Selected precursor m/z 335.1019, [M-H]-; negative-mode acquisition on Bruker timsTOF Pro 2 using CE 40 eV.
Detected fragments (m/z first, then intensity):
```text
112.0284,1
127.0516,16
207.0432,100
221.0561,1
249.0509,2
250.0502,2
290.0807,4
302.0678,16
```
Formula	C17H15F3N2O2
Smiles	CC(C)(NC(=O)c1ccc(-c2cc(F)c(F)c(F)c2)cc1)C(N)=O
